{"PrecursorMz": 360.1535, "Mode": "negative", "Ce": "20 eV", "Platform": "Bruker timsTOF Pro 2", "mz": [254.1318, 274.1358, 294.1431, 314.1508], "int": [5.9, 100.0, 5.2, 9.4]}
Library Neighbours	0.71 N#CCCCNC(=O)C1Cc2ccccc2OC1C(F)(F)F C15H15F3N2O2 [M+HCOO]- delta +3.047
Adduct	[M+HCOO]-
Formula	C15H20F3N3O
Smiles	C1CC(CNC(=O)c2ccnn2CC(F)(F)F)(C2CCC2)C1
